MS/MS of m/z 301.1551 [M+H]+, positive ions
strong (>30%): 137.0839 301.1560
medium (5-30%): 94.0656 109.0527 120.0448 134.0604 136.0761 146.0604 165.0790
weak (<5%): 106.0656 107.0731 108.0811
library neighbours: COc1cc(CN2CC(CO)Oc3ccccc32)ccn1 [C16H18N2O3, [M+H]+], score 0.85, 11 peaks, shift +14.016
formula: C17H20N2O3
smiles: COc1cc(C)nc(CN2CC(CO)Oc3ccccc32)c1
name: {4-[(4-methoxy-6-methylpyridin-2-yl)methyl]-3,4-dihydro-2H-1,4-benzoxazin-2-yl}methanol
instrument: Bruker timsTOF Pro 2
collision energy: stepped 20/40/60 eV
ccs: 167.2
